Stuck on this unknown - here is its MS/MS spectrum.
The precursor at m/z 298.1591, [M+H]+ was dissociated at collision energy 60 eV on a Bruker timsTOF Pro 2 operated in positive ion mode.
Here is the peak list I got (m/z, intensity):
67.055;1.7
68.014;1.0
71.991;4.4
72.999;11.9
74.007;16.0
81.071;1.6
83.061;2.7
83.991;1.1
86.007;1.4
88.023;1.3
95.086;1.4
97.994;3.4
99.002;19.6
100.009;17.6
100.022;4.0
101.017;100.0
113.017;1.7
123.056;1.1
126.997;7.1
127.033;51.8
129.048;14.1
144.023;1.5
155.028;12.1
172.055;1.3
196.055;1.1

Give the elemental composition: C14H23N3O2S. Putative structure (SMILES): CCNc1ncc(C(=O)NCC2CCCC(C)(C)O2)s1. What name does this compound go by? N-[(6,6-dimethyloxan-2-yl)methyl]-2-(ethylamino)-1,3-thiazole-5-carboxamide.
